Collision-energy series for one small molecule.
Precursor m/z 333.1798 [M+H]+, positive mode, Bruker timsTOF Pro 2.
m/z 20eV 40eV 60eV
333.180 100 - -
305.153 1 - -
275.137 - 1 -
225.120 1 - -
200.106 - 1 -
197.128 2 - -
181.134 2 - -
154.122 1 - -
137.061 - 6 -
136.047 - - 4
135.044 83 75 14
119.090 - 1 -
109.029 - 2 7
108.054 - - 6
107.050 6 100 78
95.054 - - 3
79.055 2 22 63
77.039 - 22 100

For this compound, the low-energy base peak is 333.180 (C18H25N2O4+) and the high-energy base peak is 77.039 (C6H5+).
Fragments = 135.044 C8H7O2+, 107.050 C7H7O+, 79.055 C6H7+, 77.039 C6H5+
Formula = C18H24N2O4
Smiles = C1CC1c1occc1C(=O)N1CCC(C2CCC(C(N)=O)O2)CC1
